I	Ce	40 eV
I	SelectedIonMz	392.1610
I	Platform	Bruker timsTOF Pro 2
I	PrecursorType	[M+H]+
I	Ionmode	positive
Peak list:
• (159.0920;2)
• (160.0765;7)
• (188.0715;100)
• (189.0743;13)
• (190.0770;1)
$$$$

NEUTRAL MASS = 391.1532
FORMULA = C22H21N3O4
RDBE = 14
GROUPS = carboxylic acid, amide, lactam, benzene ring, indole
SMILES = C(=O)(O)C(Cc1c[nH]c2ccccc12)NC(=O)c1ccc(N2CCCC2=O)cc1
NAME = (2S)-3-(1H-indol-3-yl)-2-{[4-(2-oxopyrrolidin-1-yl)phenyl]formamido}propanoic acid
